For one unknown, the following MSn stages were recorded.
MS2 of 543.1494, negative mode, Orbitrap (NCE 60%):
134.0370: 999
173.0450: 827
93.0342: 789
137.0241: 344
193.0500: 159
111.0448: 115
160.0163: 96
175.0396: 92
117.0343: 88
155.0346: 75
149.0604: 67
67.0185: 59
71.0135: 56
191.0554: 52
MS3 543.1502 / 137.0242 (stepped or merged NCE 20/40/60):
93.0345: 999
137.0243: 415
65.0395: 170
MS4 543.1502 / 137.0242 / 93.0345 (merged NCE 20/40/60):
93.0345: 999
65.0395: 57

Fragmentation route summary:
C27H27O12-, minus C20H22O9 gives C7H5O3-, minus CO2 gives C6H5O-
1. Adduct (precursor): [M-H]-
2. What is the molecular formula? C27H28O12
3. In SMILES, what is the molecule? COc1cc(C=CC(=O)OC2CC(O)(C(=O)O)CC(O)C2OC(=O)C=Cc2ccc(O)c(OC)c2)ccc1O
4. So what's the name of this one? 4,5-Diferuloylquinic acid
5. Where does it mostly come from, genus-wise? Artemisia
